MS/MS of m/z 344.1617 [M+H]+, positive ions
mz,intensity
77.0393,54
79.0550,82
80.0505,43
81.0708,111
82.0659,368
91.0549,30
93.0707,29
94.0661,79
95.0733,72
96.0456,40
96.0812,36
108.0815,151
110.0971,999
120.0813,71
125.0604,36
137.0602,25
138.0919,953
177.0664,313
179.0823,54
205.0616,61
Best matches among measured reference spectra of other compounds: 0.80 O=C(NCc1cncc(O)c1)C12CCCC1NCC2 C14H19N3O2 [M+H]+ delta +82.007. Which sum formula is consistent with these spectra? C18H21N3O4. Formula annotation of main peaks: 177.0664 C9H9N2O2+; 138.0919 C8H12NO+; 110.0971 C7H12N+; 108.0815 C7H10N+; 82.0659 C5H8N+. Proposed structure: COc1ccc(-c2noc(C3CN4CC5CC4(CO3)C5)n2)cc1OC. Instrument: Bruker timsTOF Pro 2. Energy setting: 40 eV. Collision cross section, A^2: 194.6.
